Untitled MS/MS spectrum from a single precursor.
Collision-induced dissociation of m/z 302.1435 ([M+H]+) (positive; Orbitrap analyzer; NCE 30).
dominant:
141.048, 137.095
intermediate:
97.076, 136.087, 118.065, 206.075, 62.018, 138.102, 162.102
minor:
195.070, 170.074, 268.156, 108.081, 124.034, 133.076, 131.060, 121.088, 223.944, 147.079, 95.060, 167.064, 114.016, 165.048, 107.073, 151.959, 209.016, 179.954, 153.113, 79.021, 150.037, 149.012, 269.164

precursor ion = C15H20N5S+
formula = C15H19N5S
rdbe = 9
groups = aniline nitrogen; benzene ring
smiles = Cc1ccc(NC(=S)NN(C)c2nc(C)cnc2C)cc1
